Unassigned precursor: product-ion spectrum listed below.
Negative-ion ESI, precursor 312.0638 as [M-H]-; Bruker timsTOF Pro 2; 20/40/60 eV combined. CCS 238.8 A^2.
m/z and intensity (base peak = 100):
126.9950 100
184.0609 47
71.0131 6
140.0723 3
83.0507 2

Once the [M-H]- adduct is accounted for, M = 312.0638 + 1.0073 = 313.0711 Da.
60 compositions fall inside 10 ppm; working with C14H16ClNO5 (-2.0 ppm; RDBE 7).
Annotated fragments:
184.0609 C8H10NO4-, loss of C6H5ClO
126.9950 C6H4ClO-, loss of C8H11NO4
71.0131 C3H3O2-, loss of C11H12ClNO3
Matched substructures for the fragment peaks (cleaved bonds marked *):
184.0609 *CCC(=O)N1CCOCC1C(=O)O
126.9950 *Oc1ccccc1Cl
All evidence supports C14H16ClNO5 with the connectivity c1(Cl)ccccc1OCCC(=O)N1CCOCC1C(=O)O.
